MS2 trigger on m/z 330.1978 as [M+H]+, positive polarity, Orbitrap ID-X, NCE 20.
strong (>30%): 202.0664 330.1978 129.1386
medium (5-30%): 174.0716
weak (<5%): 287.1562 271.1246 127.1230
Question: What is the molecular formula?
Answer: C19H24FN3O
Question: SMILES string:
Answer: CCCN1CCN(C(=O)Cc2cccn2-c2ccc(F)cc2)CC1
Question: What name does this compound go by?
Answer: 2-[1-(4-FLUOROPHENYL)-1H-PYRROL-2-YL]-1-(4-PROPYLPIPERAZIN-1-YL)ETHAN-1-ONE
